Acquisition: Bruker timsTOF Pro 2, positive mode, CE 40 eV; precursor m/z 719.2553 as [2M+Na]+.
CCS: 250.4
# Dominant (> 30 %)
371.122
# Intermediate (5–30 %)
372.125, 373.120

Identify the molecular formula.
C15H22F2N2O3S
What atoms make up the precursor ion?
C30H44F4N4NaO6S2+
Number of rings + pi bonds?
5
